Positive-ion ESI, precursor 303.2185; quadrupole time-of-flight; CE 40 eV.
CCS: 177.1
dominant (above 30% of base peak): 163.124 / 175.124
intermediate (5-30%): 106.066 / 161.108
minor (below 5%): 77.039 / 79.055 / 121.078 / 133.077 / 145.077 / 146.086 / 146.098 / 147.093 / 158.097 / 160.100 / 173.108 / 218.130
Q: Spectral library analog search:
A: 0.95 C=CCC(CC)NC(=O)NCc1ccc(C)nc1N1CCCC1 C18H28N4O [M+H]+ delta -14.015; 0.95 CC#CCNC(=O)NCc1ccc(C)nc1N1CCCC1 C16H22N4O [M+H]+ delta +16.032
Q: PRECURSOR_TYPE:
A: [M+H]+
Q: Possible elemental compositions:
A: C17H26N4O (+1.9 ppm), C17H34S2 (+3.4 ppm), C15H31N2O2P (-3.6 ppm), C16H31ClN2O (-4.2 ppm), C10H23FN10 (+7.0 ppm); 9 CHNOPSFCl formulas within 10 ppm
Q: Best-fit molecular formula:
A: C17H26N4O
Q: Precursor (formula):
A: C17H27N4O+
Q: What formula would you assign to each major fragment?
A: 175.124 C11H15N2+; 173.108 C11H13N2+; 163.124 C10H15N2+; 161.108 C10H13N2+; 160.100 C10H12N2+; 147.093 C9H11N2+; 121.078 C7H9N2+; 106.066 C7H8N+
Q: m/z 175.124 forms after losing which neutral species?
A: C6H12N2O
Q: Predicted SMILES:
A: Cc1ccc(CNC(=O)NC2(C)CCC2)c(N2CCCC2)n1
